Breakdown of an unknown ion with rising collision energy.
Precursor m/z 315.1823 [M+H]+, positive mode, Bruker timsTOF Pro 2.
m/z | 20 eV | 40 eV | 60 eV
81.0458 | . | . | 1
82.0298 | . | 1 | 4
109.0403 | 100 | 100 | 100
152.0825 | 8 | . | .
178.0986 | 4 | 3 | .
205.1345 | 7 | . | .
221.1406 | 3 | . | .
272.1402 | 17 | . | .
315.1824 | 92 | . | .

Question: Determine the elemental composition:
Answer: C17H22N4O2
Question: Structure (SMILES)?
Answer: Cn1cc(C(=O)N2CCN(CCOc3ccccc3)CC2)cn1
